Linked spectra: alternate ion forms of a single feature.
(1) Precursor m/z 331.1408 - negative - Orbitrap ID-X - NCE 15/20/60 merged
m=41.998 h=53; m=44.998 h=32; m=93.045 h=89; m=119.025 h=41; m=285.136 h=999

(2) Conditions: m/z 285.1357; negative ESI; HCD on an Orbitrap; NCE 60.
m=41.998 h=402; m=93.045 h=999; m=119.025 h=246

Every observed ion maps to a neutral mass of 286.1426 from 331.1408 as [M+HCOO]-, 286.1430 from 285.1357 as [M-H]-.
Formula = C15H18N4O2
Fragments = from the [M-H]- precursor, 119.025 C6H3N2O-, 93.045 C5H5N2-, 41.998 CNO-
Smiles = Cn1cc(C(=O)Nc2ccncc2)c(C2CCOCC2)n1
Name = 1-methyl-3-(oxan-4-yl)-N-(pyridin-4-yl)-1H-pyrazole-4-carboxamide
